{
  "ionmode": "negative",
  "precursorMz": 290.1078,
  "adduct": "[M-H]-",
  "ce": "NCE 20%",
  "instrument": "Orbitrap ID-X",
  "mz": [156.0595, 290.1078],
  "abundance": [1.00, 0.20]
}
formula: C13H17N5OS
precursor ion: C13H16N5OS-
groups: urea, pyridine
smiles: CC(C)(C)c1nsc(NC(=O)NCc2cccnc2)n1
name: 3-(3-tert-butyl-1,2,4-thiadiazol-5-yl)-1-[(pyridin-3-yl)methyl]urea
